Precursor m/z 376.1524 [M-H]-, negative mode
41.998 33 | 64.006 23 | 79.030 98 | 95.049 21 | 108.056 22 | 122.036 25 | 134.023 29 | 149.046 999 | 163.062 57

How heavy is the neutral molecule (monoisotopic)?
377.1600
Formula:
C19H19N7O2
Annotate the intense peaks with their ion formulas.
163.062 C7H7N4O-; 149.046 C6H5N4O-; 79.030 C4H3N2-; 41.998 CNO-
Which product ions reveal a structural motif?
41.998 = cyanate
Connectivity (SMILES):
c1cccc(Cn2nc(C)cc2NC(=O)Cn2cnc3c(cnn3C)c2=O)c1
Instrument:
Orbitrap ID-X
Which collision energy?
NCE 60
